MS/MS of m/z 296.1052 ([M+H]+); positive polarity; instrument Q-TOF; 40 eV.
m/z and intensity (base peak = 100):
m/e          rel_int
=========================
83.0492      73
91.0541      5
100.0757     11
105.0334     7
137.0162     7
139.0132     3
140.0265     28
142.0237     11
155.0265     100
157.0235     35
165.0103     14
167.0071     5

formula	C15H18ClNO3
fragments	155.0265 C8H8ClO+; 140.0265 C7H7ClN+; 83.0492 C5H7O+
diagnostic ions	91.0541 = benzyl/tropylium
smiles	COC(=O)CC(NC(=O)C1CC1C)c1ccccc1Cl
name	methyl 3-(2-chlorophenyl)-3-[(2-methylcyclopropyl)formamido]propanoate
